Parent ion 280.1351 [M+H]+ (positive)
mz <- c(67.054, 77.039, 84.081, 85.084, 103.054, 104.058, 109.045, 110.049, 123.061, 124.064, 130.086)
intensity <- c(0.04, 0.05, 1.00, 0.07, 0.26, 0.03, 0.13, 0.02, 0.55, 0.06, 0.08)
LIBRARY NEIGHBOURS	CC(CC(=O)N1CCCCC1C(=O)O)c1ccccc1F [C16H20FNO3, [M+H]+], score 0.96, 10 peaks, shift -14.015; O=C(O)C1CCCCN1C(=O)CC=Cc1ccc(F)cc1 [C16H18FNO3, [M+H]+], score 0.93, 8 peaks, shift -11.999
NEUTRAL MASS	279.1271
FORMULA	C15H18FNO3
PRECURSOR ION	C15H19FNO3+
FRAGMENTS	130.086 C6H12NO2+; 123.061 C8H8F+; 109.045 C7H6F+; 103.054 C8H7+; 84.081 C5H10N+; 77.039 C6H5+; 67.054 C5H7+
DIAGNOSTIC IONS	109.045 = fluorobenzyl, 77.039 = phenyl
GROUPS	carboxylic acid; amide; benzene ring; aryl fluoride
SMILES	O=C(CCc1ccccc1F)NC1(C(=O)O)CCCC1
NAME	1-[3-(2-fluorophenyl)propanamido]cyclopentane-1-carboxylic acid
INSTRUMENT	Bruker timsTOF Pro 2
COLLISION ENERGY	40 eV
CCS	157.1
